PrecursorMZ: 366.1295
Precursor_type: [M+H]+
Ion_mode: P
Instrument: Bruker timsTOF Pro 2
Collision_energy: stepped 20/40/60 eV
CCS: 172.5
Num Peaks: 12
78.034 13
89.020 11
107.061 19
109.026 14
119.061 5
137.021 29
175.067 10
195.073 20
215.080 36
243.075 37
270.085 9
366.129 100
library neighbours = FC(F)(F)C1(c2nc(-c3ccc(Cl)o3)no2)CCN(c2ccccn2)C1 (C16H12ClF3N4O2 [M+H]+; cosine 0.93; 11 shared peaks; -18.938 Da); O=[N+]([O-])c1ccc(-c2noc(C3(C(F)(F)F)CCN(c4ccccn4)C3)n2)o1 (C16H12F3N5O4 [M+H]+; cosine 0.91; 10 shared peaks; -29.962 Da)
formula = C15H14F3N7O
fragments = 215.080 C10H10F3N2+, 195.073 C10H9F2N2+, 107.061 C6H7N2+
rdbe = 11
groups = pyridine; pyrrolidine; trifluoromethyl
smiles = Cn1cc(-c2noc(C3(C(F)(F)F)CCN(c4ccccn4)C3)n2)nn1
